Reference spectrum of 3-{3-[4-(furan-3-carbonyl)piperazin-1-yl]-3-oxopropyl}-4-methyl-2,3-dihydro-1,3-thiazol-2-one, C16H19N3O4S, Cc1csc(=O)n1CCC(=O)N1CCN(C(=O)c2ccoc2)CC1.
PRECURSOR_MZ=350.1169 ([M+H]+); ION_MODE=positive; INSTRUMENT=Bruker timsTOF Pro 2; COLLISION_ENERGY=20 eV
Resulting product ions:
30-100%: 170.028 [C7H8NO2S+]
5-30%: 350.117 [C16H20N3O4S+] / 235.108 [C12H15N2O3+] / 172.024
